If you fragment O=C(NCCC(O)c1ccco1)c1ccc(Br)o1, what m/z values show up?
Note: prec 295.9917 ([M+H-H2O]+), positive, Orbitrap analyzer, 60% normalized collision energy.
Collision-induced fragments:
BEGIN PEAKS
79.0539 (100)
107.0489 (47)
172.9234 (31)
95.0488 (29)
77.0383 (5)
53.0383 (3)
116.9332 (2)
51.0227 (2)
END PEAKS
